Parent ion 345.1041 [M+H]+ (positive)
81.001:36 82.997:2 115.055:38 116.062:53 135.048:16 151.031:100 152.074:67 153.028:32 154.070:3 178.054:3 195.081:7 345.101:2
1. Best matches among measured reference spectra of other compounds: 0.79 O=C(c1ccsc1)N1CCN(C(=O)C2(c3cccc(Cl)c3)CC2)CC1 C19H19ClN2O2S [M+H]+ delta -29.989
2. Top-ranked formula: C15H21ClN2O3S
3. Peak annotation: 152.074 C5H14NO2S+; 151.031 C9H8Cl+; 116.062 C9H8+
4. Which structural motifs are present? sulfone, urea, benzene ring, aryl chloride
5. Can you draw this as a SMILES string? CC(CCS(C)(=O)=O)NC(=O)NC1CCc2cc(Cl)ccc21
6. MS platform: Bruker timsTOF Pro 2
7. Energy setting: stepped 20/40/60 eV
8. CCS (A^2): 175.9
